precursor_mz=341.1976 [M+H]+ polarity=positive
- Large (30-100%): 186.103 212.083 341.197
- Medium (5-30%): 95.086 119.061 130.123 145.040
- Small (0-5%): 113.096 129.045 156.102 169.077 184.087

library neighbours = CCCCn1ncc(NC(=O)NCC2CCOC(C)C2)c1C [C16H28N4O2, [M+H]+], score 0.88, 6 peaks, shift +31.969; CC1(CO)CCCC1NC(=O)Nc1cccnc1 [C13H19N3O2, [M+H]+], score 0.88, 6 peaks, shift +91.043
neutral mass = 340.1899
formula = C19H24N4O2
fragments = 212.083 C12H10N3O+; 186.103 C11H12N3+; 184.087 C11H10N3+; 169.077 C11H9N2+; 145.040 C8H5N2O+; 130.123 C7H16NO+; 119.061 C7H7N2+; 95.086 C7H11+
rdbe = 10
smiles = Cc1ccnc(-c2ccc(NC(=O)NCCC3CCCCO3)cc2)n1
instrument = Bruker timsTOF Pro 2
collision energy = 20/40/60 eV combined
ccs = 275.3
